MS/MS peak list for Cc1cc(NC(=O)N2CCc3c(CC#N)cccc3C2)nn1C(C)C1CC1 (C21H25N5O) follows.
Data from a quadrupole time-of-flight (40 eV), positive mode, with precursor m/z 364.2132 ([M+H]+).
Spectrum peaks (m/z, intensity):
69.0708: 4 [C5H9+] / 117.0706: 2 [C9H9+] / 124.0512: 51 [C5H6N3O+] / 129.0704: 7 [C10H9+] / 136.0513: 5 [C6H6N3O+] / 144.0813: 10 [C10H10N+] / 146.0971: 18 [C10H12N+] / 156.0815: 11 [C11H10N+] / 173.1081: 100 [C11H13N2+] / 192.1138: 16 [C10H14N3O+] / 199.0875: 5 [C12H11N2O+] / 296.1511: 5 [C16H18N5O+]
CCS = 195.4
